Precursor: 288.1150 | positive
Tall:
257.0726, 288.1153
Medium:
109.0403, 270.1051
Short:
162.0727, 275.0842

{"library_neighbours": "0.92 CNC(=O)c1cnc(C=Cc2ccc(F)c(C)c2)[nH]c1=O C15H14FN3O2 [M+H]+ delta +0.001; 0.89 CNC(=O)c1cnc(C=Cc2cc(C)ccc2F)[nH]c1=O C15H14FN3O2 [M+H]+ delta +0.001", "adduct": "[M+H]+", "formula": "C15H14FN3O2", "precursor_ion": "C15H15FN3O2+", "fragments": "270.1051 C15H13FN3O+, 257.0726 C14H10FN2O2+", "name": "2-[2-(3-fluoro-4-methylphenyl)ethenyl]-N-methyl-6-oxo-1,6-dihydropyrimidine-5-carboxamide", "smiles": "CNC(=O)c1cnc(C=Cc2ccc(C)c(F)c2)[nH]c1=O", "instrument": "Bruker timsTOF Pro 2", "collision_energy": "20 eV", "ccs": "171.6"}
